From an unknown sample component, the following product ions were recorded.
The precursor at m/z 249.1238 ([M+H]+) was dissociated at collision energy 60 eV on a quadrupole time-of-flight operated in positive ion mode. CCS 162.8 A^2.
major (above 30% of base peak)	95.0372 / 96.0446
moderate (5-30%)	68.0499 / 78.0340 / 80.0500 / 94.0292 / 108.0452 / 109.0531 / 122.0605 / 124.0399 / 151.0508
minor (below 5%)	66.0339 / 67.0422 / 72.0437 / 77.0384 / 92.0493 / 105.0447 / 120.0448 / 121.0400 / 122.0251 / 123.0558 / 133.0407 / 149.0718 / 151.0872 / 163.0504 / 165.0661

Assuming [M+H]+, what neutral mass results? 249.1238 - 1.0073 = 248.1165 Da.
11 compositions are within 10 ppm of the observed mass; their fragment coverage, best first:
C13H16N2O3 +1.7 ppm, 98%
C7H17N6O2P +5.9 ppm, 92%
C8H17ClN6O +5.2 ppm, 77%
C13H16N2O3 was retained as the molecular formula: +1.7 ppm, RDBE 7, best fragment agreement.
So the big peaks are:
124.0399 C6H6NO2+, loss of C7H11NO
109.0531 C6H7NO+, loss of C7H10NO2
96.0446 C5H6NO+, loss of C8H11NO2
95.0372 C5H5NO+, loss of C8H12NO2
94.0292 C5H4NO+, loss of C8H13NO2
The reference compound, C=CCOC1CCN(C(=O)c2cncc(O)c2)C1, has the formula C13H16N2O3.
